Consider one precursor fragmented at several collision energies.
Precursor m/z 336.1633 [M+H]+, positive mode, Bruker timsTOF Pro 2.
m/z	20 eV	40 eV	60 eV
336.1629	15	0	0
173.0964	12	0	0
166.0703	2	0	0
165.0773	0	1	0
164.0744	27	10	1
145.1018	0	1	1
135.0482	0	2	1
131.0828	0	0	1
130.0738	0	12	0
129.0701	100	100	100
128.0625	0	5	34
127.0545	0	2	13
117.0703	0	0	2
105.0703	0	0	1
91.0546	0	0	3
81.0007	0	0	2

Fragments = 173.0964 C12H13O+, 164.0744 C6H14NO2S+, 129.0701 C10H9+, 128.0625 C10H8+, 127.0545 C10H7+
Formula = C18H25NO3S
Smiles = CC1CN(C(=O)CC2CCc3ccccc3C2)CCS(=O)(=O)C1
